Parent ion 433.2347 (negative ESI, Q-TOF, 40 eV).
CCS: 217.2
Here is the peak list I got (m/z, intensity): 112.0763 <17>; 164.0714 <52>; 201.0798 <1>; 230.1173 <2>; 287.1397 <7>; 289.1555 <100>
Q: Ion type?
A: [M+HCOO]-
Q: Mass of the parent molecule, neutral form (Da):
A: 388.2362
Q: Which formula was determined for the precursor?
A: C23H33N2O6-
Q: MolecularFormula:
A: C22H32N2O4
Q: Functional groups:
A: amide; alcohol; benzene ring; piperidine
Q: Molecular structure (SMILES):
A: CCOc1ccc(C(=O)N2CCC(NC(=O)CC3(O)CCCCC3)CC2)cc1
